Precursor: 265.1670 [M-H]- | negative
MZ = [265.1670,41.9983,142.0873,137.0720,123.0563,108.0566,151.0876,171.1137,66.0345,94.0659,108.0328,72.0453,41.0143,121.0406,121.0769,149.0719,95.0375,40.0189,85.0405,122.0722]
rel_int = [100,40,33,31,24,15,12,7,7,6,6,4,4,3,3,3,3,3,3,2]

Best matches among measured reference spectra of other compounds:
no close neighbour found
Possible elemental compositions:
C13H22N4O2 (0.0 ppm), C8H23ClN8 (+3.2 ppm), C10H23FN4O3 (-4.3 ppm)
What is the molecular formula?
C13H22N4O2
Structure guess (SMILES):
CC(C)CC(O)CNC(=O)Cn1cc(C2CC2)nn1
Instrument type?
Orbitrap ID-X, MSn scans merged into one pseudo-MS2
Collision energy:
merged NCE 20/30/40/60
